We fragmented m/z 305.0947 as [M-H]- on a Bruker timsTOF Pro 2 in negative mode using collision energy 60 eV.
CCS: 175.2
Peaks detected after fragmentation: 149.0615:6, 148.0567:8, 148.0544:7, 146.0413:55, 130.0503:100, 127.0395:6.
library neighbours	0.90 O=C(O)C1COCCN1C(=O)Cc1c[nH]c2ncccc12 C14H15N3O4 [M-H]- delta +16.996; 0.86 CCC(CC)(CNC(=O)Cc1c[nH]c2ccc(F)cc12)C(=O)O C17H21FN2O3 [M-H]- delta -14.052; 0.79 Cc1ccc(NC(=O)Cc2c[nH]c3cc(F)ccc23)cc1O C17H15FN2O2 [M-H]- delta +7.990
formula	C15H15FN2O4
fragments	148.0567 C9H7FN-; 146.0413 C9H5FN-; 130.0503 C5H8NO3-; 127.0395 C6H7O3-
name	3-[2-(6-fluoro-1H-indol-3-yl)acetamido]oxolane-3-carboxylic acid
smiles	O=C(Cc1c[nH]c2cc(F)ccc12)NC1(C(=O)O)CCOC1
